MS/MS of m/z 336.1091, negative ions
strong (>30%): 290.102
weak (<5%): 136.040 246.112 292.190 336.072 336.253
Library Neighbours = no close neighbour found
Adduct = [M+HCOO]-
Candidate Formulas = C15H17NO5 (+0.8 ppm), C13H19F2NO2S (+1.5 ppm), C12H18FNO6 (-3.2 ppm), C9H18N5O4P (+4.3 ppm), C8H15ClFN9 (-4.8 ppm); 15 CHNOPSFCl formulas within 5 ppm
Formula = C15H17NO5
Fragments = 290.102 C15H16NO5-; 246.112 C14H16NO3-
Neutral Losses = CH2O2 (formic acid from the adduct) to 290.102
Rdbe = 8
Name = Obscurolide A1
Smiles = CC(O)C=CC1OC(=O)CC1Nc1ccc(C(=O)O)cc1
Instrument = Orbitrap ID-X
Collision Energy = NCE 15%
